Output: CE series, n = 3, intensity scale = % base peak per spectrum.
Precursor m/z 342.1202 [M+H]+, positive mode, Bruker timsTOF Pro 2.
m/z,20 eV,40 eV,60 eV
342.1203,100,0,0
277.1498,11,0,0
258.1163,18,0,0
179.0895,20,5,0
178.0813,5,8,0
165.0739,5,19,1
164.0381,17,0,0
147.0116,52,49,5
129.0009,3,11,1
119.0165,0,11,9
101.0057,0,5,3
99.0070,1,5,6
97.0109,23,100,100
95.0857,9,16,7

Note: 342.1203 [C16H24NO3S2+] is the top peak at low CE, replaced by 97.0109 [C5H5S+] once the energy is high.
{"fragments": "277.1498 C16H23NOS+, 258.1163 C12H20NO3S+, 179.0895 C11H15S+, 165.0739 C10H13S+, 164.0381 C5H10NO3S+, 147.0116 C5H7O3S+, 129.0009 C5H5O2S+, 119.0165 C4H7O2S+", "formula": "C16H23NO3S2", "name": "2-(1,1-dioxo-1lambda6-thietan-3-yl)-N-{[1-(thiophen-2-yl)cyclohexyl]methyl}acetamide", "smiles": "c1ccc(C2(CNC(=O)CC3CS(=O)(=O)C3)CCCCC2)s1"}
